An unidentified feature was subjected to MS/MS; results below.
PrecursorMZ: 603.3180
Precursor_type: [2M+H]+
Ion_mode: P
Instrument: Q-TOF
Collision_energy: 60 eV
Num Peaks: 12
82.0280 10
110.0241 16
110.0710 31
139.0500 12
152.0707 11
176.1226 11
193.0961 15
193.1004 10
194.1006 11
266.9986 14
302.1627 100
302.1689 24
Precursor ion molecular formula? C30H39N10O4+
Deduce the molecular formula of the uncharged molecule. C15H19N5O2
Structural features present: amide, piperidine
Structure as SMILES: Cc1ccc(NC2CCN(C(=O)c3cc(C)no3)CC2)nn1
